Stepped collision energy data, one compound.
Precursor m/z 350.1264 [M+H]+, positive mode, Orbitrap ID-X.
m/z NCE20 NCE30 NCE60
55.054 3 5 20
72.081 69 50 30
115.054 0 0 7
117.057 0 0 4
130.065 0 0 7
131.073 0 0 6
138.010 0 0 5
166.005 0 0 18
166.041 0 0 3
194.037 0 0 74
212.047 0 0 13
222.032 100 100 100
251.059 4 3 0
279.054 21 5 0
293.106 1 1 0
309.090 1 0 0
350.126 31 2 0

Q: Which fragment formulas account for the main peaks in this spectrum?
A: 279.054 C13H12ClN2O3+, 222.032 C11H9ClNO2+, 194.037 C10H9ClNO+, 166.005 C8H5ClNO+, 72.081 C4H10N+, 55.054 C4H7+
Q: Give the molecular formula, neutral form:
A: C17H20ClN3O3
Q: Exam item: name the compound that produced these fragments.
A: 4-[2-chloro-5-(2-oxopyrrolidin-1-yl)benzoyl]-5,5-dimethylpiperazin-2-one
Q: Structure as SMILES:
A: CC1(C)CNC(=O)CN1C(=O)c1cc(N2CCCC2=O)ccc1Cl
